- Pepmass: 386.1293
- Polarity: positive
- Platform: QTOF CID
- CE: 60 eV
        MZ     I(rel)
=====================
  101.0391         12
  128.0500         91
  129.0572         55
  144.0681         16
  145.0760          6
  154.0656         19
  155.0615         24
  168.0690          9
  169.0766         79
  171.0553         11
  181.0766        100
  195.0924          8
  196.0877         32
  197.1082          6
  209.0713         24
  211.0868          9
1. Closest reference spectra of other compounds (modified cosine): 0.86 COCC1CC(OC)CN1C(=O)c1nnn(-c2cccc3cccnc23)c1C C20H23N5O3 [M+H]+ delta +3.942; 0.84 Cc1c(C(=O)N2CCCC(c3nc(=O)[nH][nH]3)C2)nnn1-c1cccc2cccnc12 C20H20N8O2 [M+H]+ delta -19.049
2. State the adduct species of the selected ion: [M+H]+
3. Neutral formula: C18H19N5O3S
4. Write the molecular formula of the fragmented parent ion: C18H20N5O3S+
5. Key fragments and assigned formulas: 129.0572 C9H7N+; 128.0500 C9H6N+
6. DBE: 12
7. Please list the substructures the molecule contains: amide, sulfone, benzene ring, pyridine
8. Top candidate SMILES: Cc1c(C(=O)N(C)C2CCS(=O)(=O)C2)nnn1-c1cccc2cccnc12
9. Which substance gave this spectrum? N-(1,1-dioxo-1lambda6-thiolan-3-yl)-N,5-dimethyl-1-(quinolin-8-yl)-1H-1,2,3-triazole-4-carboxamide
